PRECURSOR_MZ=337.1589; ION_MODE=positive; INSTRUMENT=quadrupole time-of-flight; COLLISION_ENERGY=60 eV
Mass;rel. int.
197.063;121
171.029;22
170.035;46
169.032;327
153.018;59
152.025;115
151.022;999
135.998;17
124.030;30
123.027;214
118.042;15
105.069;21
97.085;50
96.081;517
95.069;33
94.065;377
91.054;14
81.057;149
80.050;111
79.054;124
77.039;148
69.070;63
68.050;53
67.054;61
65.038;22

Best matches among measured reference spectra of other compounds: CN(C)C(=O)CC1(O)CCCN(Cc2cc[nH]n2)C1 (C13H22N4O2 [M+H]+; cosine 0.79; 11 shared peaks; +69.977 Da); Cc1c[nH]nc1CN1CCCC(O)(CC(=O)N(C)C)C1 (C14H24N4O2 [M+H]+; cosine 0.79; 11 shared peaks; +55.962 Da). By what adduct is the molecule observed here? [M+H]+. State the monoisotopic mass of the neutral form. 336.1508. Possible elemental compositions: C17H24N2O3S (+2.6 ppm), C13H24N2O8 (-4.9 ppm), C8H23F2N6O4P (+8.9 ppm), C14H20N6O4 (-8.9 ppm); 50 CHNOPSFCl formulas within 10 ppm. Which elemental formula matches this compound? C17H24N2O3S. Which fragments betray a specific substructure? 77.039 = phenyl. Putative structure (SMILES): CCS(=O)(=O)c1ccccc1CCNC(=O)C12CCC1CNC2.
